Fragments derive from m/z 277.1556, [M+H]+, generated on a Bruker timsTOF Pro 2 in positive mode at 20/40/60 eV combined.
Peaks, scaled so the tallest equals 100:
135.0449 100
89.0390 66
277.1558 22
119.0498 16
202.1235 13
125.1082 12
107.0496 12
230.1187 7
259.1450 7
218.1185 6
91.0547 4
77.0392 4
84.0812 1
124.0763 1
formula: C15H20N2O3
smiles: CNC(=O)C1(C)CCN(C(=O)c2cccc(CO)c2)C1
